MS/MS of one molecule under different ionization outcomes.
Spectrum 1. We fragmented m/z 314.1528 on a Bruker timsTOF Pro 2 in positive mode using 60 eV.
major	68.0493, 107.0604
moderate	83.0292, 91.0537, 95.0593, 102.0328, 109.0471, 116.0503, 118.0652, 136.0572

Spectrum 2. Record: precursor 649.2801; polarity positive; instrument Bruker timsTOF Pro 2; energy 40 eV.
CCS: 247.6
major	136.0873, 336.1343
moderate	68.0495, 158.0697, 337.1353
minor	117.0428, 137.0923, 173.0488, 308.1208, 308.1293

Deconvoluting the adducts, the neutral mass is 313.1455 from 314.1528 as [M+H]+, 313.1454 from 649.2801 as [2M+Na]+.
What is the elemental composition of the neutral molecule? C15H16FN7
Fragment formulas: from the [M+H]+ precursor, 107.0604 C6H7N2+; 95.0593 C5H7N2+; 91.0537 C7H7+; 68.0493 C4H6N+
Structure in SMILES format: c1(-n2nnnc2CN2CC(n3cccn3)C2)cc(C)ccc1F
Give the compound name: 1-(2-fluoro-5-methylphenyl)-5-{[3-(1H-pyrazol-1-yl)azetidin-1-yl]methyl}-1H-1,2,3,4-tetrazole
